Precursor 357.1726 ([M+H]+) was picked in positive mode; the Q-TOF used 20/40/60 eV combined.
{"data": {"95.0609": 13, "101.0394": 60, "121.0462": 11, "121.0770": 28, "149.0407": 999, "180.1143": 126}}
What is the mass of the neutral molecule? 356.1649
Formula, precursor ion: C19H22FN4O2+
Formula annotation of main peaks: 149.0407 C9H6FO+
Q: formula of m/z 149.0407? C9H6FO+
If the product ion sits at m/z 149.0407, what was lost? C10H16N4O
Chemical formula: C19H21FN4O2
Groups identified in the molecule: lactam, secondary amine, benzene ring, furan, pyrazole, aryl fluoride
Give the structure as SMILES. CN1C(=O)CC(CNCc2cc3cc(F)ccc3o2)C1c1cnn(C)c1
